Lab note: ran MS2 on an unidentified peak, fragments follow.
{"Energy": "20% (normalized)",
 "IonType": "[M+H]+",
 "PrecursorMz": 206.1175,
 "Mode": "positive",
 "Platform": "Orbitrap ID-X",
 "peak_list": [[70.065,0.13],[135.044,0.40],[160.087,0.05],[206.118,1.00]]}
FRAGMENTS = 135.044 C8H7O2+, 70.065 C4H8N+
NEUTRAL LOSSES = C4H9N (pyrrolidine) to 135.044
FORMULA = C12H15NO2
RDBE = 6
SMILES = O=C(O)c1cccc(CN2CCCC2)c1
